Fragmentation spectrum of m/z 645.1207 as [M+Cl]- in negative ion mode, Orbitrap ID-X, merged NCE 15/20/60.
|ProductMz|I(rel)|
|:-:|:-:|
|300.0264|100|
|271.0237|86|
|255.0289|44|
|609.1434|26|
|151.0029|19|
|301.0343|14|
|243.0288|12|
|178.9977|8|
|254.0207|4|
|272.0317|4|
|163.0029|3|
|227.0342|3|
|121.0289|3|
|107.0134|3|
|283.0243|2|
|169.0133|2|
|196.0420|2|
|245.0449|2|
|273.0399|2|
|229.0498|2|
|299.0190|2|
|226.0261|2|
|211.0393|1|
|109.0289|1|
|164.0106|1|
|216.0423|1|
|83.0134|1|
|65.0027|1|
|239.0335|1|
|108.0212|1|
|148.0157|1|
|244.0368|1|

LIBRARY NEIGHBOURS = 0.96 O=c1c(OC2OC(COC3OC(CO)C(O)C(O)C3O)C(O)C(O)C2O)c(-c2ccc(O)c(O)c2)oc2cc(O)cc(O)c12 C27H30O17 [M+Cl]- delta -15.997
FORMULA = C27H30O16
FRAGMENTS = 609.1434 C27H29O16-, 301.0343 C15H9O7-, 272.0317 C14H8O6-, 255.0289 C14H7O5-, 151.0029 C7H3O4-
NEUTRAL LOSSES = ClH (hydrogen chloride) to 609.1434
DIAGNOSTIC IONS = 151.0029 = flavonoid A-ring RDA ion (1,3A-)
RDBE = 13
CLASS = Flavonoids / Flavonoid glycosides
SMILES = CC1OC(OCC2OC(Oc3c(-c4ccc(O)c(O)c4)oc4cc(O)cc(O)c4c3=O)C(O)C(O)C2O)C(O)C(O)C1O
NAME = RUTIN
REPORTED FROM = Hypericum perforatum, Styphnolobium japonicum and 668 more
